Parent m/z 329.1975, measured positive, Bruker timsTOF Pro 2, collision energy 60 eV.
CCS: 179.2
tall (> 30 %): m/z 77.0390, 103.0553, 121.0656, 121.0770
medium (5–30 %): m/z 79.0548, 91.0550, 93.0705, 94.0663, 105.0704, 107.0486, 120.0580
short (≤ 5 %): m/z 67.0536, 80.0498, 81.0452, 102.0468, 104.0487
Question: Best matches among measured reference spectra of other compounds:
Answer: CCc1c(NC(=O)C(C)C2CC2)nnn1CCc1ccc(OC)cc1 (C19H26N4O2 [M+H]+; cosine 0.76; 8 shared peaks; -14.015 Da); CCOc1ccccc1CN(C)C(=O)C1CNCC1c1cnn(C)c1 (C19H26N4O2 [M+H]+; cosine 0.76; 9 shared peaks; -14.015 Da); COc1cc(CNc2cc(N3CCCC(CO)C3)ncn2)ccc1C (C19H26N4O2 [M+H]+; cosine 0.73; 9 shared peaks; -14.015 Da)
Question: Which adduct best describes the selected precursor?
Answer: [M+H]+
Question: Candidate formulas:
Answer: C18H24N4O2 (+0.9 ppm), C16H29N2O3P (-4.1 ppm), C17H29ClN2O2 (-4.7 ppm), C12H26F2N4O4 (-6.1 ppm); 30 CHNOPSFCl formulas within 10 ppm
Question: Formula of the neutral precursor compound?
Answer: C18H24N4O2
Question: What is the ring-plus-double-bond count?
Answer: 9
Question: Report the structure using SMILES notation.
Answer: CCOc1ccccc1CCNC(=O)NC1CCc2cn[nH]c2C1
